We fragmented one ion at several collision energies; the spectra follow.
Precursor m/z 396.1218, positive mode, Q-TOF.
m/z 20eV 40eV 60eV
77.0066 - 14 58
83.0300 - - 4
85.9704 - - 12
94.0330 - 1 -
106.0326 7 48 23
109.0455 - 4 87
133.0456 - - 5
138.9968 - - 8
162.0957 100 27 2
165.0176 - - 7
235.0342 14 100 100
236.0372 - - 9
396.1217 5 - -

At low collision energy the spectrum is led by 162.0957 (C7H16NOS+); at high energy, 235.0342 (C11H8FN2OS+) takes over.
1. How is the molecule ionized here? [M+H]+
2. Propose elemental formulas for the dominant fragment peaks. 235.0342 C11H8FN2OS+; 162.0957 C7H16NOS+; 109.0455 C7H6F+; 106.0326 C3H8NOS+; 77.0066 C2H5OS+
3. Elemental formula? C18H22FN3O2S2
4. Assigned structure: CC1(C)CCN(C(=O)Nc2ncc(Cc3ccc(F)cc3)s2)CCS1=O
5. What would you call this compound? N-{5-[(4-fluorophenyl)methyl]-1,3-thiazol-2-yl}-7,7-dimethyl-1-oxo-1lambda4,4-thiazepane-4-carboxamide
